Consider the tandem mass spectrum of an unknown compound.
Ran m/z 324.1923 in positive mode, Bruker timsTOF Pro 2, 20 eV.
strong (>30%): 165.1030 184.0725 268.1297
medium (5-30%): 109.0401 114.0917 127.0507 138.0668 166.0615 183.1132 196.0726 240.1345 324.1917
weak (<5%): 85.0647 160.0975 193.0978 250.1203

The [M+H]+ assignment implies a neutral mass of 324.1923 - 1.0073 = 323.1850 Da.
24 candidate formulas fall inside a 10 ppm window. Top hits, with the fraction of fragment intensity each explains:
C9H25N9O2S -0.5 ppm, 44%
C16H25N3O4 +1.6 ppm, 100%
C14H27F2N3OS +2.3 ppm, 67%
C11H26ClN7O2 +4.2 ppm, 67%
C17H26FN3S +5.8 ppm, 61%
Best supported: C16H25N3O4, mass error +1.6 ppm, RDBE 6.
Identify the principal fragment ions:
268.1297 C12H18N3O4+, loss of butene (C4H8)
240.1345 C11H18N3O3+, loss of C5H8O
196.0726 C8H10N3O3+, loss of C8H16O
184.0725 C7H10N3O3+, loss of C9H16O
166.0615 C7H8N3O2+, loss of C9H18O2
165.1030 C9H13N2O+, loss of C7H13NO3
138.0668 C6H8N3O+, loss of C10H18O3
114.0917 C6H12NO+, loss of C10H14N2O3
109.0401 C5H5N2O+, loss of C11H21NO3
This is 2-[1-(1-tert-butyl-5-methyl-1H-pyrazol-3-yl)-N-(oxan-4-yl)formamido]acetic acid (C16H25N3O4): Cc1cc(C(=O)N(CC(=O)O)C2CCOCC2)nn1C(C)(C)C
